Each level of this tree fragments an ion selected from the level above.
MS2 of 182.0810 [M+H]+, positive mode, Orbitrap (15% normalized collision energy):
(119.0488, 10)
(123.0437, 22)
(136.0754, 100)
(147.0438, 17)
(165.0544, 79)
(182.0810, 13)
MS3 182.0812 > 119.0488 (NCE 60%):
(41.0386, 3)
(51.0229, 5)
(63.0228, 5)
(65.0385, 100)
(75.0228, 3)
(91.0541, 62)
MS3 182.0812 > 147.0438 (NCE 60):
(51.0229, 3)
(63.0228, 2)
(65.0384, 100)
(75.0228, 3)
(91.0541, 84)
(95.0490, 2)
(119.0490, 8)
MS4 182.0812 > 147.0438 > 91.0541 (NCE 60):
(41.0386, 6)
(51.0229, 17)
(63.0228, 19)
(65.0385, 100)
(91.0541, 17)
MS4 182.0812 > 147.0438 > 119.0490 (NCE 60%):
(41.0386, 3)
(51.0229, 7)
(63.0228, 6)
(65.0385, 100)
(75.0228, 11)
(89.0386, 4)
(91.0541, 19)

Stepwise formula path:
C9H12NO3+ -(CH5NO2)-> C8H7O+
C9H12NO3+ -(H5NO)-> C9H7O2+ -(C2O2)-> C7H7+
C9H12NO3+ -(H5NO)-> C9H7O2+ -(CO)-> C8H7O+
Q: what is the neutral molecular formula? C9H11NO3. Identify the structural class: Amino acids, peptides, and analogues. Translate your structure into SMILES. c1cc(CC(N)C(=O)O)ccc1O. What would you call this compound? L-tyrosine. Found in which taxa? Caenorhabditis elegans, Vicia faba, Triticum aestivum, Solanum lycopersicum and 26 more.
